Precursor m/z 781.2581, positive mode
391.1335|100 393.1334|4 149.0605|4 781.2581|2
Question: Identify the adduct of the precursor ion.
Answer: [2M+H]+
Question: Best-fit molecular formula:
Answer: C19H22N2O5S
Question: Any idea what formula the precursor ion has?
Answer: C38H45N4O10S2+
Question: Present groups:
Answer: amide, sulfonamide, benzene ring
Question: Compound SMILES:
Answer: CNS(=O)(=O)c1cc(C(=O)NCc2ccc3c(c2)OCCO3)cc(C)c1C
Question: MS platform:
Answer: Bruker timsTOF Pro 2
Question: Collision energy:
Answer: 20 eV
Question: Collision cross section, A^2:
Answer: 278.3
